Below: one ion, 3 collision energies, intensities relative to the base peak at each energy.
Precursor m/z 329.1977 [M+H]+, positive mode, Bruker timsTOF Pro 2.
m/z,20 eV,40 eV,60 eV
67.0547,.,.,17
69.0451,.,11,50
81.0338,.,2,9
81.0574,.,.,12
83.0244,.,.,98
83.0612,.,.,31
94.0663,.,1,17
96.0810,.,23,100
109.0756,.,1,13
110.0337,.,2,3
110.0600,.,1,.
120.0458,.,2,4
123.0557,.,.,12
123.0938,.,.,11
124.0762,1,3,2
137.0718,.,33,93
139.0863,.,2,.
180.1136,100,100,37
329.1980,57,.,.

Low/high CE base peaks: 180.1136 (C9H14N3O+) / 96.0810 (C6H10N+).
Question: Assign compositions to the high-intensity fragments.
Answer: 180.1136 C9H14N3O+; 137.0718 C7H9N2O+; 123.0938 C7H11N2+; 123.0557 C6H7N2O+; 109.0756 C6H9N2+; 96.0810 C6H10N+; 94.0663 C6H8N+; 83.0612 C4H7N2+
Question: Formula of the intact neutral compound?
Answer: C18H24N4O2
Question: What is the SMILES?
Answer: CCc1cccc(NC(=O)CN2CCC(c3nc(C)no3)CC2)c1
Question: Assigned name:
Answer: N-(3-ethylphenyl)-2-[4-(3-methyl-1,2,4-oxadiazol-5-yl)piperidin-1-yl]acetamide
